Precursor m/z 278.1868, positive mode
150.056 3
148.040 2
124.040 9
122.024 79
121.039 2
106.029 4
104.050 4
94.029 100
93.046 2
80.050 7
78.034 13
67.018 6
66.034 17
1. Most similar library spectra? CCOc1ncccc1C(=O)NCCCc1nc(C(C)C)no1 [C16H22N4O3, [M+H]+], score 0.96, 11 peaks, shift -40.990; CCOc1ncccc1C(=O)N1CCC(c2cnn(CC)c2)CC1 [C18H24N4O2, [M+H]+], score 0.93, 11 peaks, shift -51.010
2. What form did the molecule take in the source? [M+H]+
3. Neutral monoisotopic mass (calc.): 277.1790
4. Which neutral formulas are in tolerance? C15H23N3O2 (+1.8 ppm), C12H24FN3O3 (-2.3 ppm), C13H28NO3P (-4.2 ppm), C14H28ClNO2 (-4.8 ppm), C10H24ClN7 (+4.9 ppm); 7 CHNOPSFCl formulas within 10 ppm
5. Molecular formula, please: C15H23N3O2
6. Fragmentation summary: 124.040 C6H6NO2+; 122.024 C6H4NO2+; 106.029 C6H4NO+; 94.029 C5H4NO+; 80.050 C5H6N+; 78.034 C5H4N+; 67.018 C4H3O+; 66.034 C4H4N+
7. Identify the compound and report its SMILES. CCOc1ncccc1C(=O)N1CCCN(CC)CC1
8. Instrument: Bruker timsTOF Pro 2
9. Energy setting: 60 eV
10. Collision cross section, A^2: 159.7
